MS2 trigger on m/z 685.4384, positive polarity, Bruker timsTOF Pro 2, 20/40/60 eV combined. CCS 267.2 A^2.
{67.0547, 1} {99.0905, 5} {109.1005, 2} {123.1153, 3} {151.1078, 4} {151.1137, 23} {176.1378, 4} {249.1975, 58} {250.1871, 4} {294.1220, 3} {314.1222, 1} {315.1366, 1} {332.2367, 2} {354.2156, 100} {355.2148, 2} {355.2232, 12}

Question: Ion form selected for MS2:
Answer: [2M+Na]+
Question: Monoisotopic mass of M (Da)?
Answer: 331.2260
Question: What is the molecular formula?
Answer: C19H29N3O2
Question: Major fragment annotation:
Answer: 354.2156 C19H29N3NaO2+, 294.1220 C15H17N3NaO2+, 249.1975 C15H25N2O+, 151.1137 C10H15O+, 99.0905 C5H11N2+
Question: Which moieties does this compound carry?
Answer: amide, tertiary amine, piperazine
Question: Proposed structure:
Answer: CC(C)=CC1C(C(=O)N2CCN(Cc3cc(C)on3)CC2)C1(C)C
